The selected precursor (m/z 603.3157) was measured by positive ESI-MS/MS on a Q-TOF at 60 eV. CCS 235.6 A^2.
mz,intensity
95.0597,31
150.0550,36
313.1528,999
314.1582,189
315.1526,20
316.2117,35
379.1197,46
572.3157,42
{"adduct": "[2M+Na]+", "formula": "C16H22N2O3", "rdbe": "7", "smiles": "Cc1cccn(CC(=O)N2CCC3(CCCOC3)C2)c1=O"}
